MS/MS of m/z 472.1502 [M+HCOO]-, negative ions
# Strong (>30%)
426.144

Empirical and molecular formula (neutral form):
C18H23F6N3S
Fragment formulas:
426.144 C18H22F6N3S-
Functional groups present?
tertiary amine, benzene ring, trifluoromethyl
Give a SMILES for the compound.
CN(C)C1CCCCC1NC(=S)NCc1cc(C(F)(F)F)cc(C(F)(F)F)c1
Name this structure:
1-(3,5-Bis(trifluoromethyl)benzyl)-3-((1S,2S)-2-(dimethylamino)cyclohexyl)thiourea
Instrument:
Orbitrap ID-X
Collision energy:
NCE 15
